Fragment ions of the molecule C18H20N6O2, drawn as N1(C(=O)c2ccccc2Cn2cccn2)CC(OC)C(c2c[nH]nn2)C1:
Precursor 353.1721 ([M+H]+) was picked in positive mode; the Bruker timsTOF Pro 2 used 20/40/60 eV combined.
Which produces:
Major, over 30%:
185.0716 [C11H9N2O+]
Moderate, 5 to 30%:
285.1349 [C15H17N4O2+] 130.0656 [C9H8N+] 157.0765 [C10H9N2+] 158.0606 [C10H8NO+] 91.0542 [C7H7+] 353.1725 [C18H21N6O2+]
Minor, up to 5%:
146.0604 [C9H8NO+] 134.0603 [C8H8NO+] 119.0493 [C8H7O+] 92.0509 [C6H6N+] 103.0543 [C8H7+] 116.0497 [C8H6N+] 140.0498 [C10H6N+] 190.0870 [C11H12NO2+] 117.0573 [C8H7N+]
